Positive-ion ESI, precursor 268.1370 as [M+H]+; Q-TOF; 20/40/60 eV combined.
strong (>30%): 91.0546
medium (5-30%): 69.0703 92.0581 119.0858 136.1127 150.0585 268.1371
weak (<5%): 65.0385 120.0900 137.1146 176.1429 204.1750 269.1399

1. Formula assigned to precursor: C14H22NO2S+
2. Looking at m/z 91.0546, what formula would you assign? C7H7+
3. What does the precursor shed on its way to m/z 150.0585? C9H10
4. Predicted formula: C14H21NO2S
5. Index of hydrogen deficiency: 5
6. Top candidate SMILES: O=S(=O)(CCC1CC1)NCCCc1ccccc1
